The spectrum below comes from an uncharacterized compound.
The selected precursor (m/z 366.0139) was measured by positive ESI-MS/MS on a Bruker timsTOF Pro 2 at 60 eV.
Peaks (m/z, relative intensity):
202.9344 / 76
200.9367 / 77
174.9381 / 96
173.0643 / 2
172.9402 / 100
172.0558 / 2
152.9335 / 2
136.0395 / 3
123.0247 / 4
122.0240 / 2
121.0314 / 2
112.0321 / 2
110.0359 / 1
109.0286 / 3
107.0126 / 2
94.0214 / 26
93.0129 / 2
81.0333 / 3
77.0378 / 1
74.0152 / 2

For [M+H]+ the neutral molecule weighs 366.0139 - 1.0073 = 365.0066.
Allowing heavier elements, C16H13BrFNO3 fits at +0.9 ppm (RDBE 10).
Fragment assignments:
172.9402 C6H3BrF+, loss of C10H11NO3
123.0247 C7H4FO+, loss of C9H10BrNO2
109.0286 C6H5O2+, loss of C10H9BrFNO
94.0214 C6H3F+, loss of C10H11BrNO3
Identified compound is 2-bromo-N-(3,4-dihydro-2H-1,5-benzodioxepin-7-yl)-5-fluorobenzamide; C16H13BrFNO3; O=C(Nc1ccc2c(c1)OCCCO2)c1cc(F)ccc1Br
